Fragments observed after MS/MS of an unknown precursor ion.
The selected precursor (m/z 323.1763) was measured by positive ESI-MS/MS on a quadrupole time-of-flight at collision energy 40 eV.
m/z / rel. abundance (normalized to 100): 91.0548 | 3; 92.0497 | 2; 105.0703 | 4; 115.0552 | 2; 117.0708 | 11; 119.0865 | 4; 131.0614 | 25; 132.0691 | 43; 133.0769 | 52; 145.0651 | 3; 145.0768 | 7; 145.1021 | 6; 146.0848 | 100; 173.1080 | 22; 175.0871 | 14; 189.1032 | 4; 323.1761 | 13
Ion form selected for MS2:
[M+H]+
Formula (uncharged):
C20H22N2O2
Candidate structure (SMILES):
c12cc(OCC(O)Cn3c(C)nc4ccccc43)ccc1CCC2
Substance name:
3-indan-5-yloxy-1-(2-methylbenzimidazolyl)propan-2-ol
